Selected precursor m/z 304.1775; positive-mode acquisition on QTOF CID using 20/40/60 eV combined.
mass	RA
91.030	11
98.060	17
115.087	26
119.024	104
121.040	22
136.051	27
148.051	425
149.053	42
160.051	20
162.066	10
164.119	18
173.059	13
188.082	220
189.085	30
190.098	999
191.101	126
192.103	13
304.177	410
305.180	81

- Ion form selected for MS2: [M+H]+
- Monoisotopic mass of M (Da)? 303.1695
- Molecular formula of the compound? C15H21N5O2
- How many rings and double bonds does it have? 8
- Give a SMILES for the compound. NC(=O)C1CCN(C(=O)Nc2ccc(N3CCCC3)nc2)C1
